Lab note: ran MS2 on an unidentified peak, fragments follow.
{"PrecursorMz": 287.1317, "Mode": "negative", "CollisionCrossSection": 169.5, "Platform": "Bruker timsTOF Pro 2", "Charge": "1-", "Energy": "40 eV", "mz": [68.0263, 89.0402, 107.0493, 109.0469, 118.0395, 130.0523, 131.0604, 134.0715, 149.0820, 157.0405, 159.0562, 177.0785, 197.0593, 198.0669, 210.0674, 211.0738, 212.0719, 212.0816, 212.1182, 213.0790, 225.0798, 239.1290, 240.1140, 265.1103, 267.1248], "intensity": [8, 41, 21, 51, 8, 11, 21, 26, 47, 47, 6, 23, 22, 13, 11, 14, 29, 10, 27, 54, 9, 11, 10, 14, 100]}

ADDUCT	[M-H]-
NEUTRAL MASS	288.1386
PRECURSOR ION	C15H16FN4O-
NEUTRAL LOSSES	FH (hydrogen fluoride) to 267.1248
FORMULA	C15H17FN4O
NAME	1-(2-fluoro-4-methylbenzoyl)-2-(4H-1,2,4-triazol-3-yl)piperidine
SMILES	C1CCC(c2nnc[nH]2)N(C(=O)c2ccc(C)cc2F)C1
